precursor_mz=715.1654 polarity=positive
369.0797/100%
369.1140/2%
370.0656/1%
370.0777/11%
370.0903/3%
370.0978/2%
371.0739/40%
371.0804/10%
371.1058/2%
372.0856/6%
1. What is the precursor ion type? [2M+Na]+
2. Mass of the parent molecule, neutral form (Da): 346.0884
3. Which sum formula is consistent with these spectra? C18H16ClFN2O2
4. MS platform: Bruker timsTOF Pro 2
5. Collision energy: 40 eV
6. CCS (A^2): 251.7
